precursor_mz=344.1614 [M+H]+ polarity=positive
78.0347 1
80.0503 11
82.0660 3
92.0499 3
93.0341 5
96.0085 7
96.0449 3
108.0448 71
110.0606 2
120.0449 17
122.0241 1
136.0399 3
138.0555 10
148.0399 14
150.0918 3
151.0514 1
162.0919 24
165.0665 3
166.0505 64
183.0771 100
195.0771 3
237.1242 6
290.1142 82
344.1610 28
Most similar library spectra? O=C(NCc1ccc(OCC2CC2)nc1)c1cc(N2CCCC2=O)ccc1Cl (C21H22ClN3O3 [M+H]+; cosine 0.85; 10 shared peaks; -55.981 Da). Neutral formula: C18H21N3O4. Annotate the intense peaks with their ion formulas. 290.1142 C14H16N3O4+, 183.0771 C8H11N2O3+, 166.0505 C8H8NO3+, 162.0919 C10H12NO+, 148.0399 C8H6NO2+, 120.0449 C7H6NO+, 108.0448 C6H6NO+, 80.0503 C5H6N+. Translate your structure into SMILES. O=C(NCc1ccc(OCC2CC2)nc1)c1ncoc1C1CCCO1. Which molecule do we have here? N-{[6-(cyclopropylmethoxy)pyridin-3-yl]methyl}-5-(oxolan-2-yl)-1,3-oxazole-4-carboxamide. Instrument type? Bruker timsTOF Pro 2. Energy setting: 20/40/60 eV combined. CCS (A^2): 190.8.
